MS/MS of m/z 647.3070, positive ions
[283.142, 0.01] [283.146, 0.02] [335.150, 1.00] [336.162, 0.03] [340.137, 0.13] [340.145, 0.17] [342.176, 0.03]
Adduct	[2M+Na]+
Formula	C17H20N4O2
Smiles	Cn1cnnc1C1CN(C(=O)C2(c3ccccc3)CC2)CCO1
Instrument	Bruker timsTOF Pro 2
Collision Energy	60 eV
Ccs	244.4
